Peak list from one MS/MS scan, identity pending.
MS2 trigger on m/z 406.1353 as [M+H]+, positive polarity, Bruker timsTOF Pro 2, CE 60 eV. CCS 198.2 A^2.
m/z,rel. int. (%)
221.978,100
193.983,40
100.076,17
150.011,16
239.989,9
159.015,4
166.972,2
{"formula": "C20H24ClN3O2S", "smiles": "C(C1CCCN(C(=O)c2csc(-c3ccc(Cl)cc3)n2)C1)N1CCOCC1"}
